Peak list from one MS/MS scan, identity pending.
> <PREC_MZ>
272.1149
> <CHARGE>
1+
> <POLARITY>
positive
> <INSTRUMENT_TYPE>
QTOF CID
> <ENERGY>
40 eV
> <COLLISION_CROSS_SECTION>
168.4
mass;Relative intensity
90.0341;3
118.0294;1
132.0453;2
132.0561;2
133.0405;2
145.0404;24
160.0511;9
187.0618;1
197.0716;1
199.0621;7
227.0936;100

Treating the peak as [M+H]+ leaves a neutral of 272.1149 - 1.0073 = 271.1076 Da.
The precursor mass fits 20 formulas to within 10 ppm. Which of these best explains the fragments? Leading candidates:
C10H14FN5O3 -1.6 ppm, 93%
C13H13N5O2 +2.6 ppm, 100%
C11H18N3O3P -3.5 ppm, 79%
Preferred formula C13H13N5O2 -- +2.6 ppm, RDBE 10, strongest fragment support.
Fragment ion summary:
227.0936 C12H11N4O+, loss of formamide (or NH3 + CO) (CH3NO)
199.0621 C10H7N4O+, loss of C3H7NO
145.0404 C8H5N2O+, loss of C5H9N3O
90.0341 C6H4N+, loss of C7H10N4O2
Matched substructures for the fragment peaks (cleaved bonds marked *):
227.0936 *C(=O)Nc1ccc(-c2nc(C3CC3)n[nH]2)cc1
90.0341 *Nc1ccc(*)cc1
Candidate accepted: NC(=O)C(=O)Nc1ccc(-c2nc(C3CC3)n[nH]2)cc1, C13H13N5O2.
